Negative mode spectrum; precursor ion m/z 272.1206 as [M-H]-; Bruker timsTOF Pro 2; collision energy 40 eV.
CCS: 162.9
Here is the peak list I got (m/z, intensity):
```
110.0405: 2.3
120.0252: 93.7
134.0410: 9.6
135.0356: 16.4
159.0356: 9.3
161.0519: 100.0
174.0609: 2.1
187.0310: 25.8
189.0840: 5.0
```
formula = C15H16FN3O
smiles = N#Cc1cc(F)ccc1N1CCCC1C(=O)NC1CC1
name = 1-(2-cyano-4-fluorophenyl)-N-cyclopropylpyrrolidine-2-carboxamide
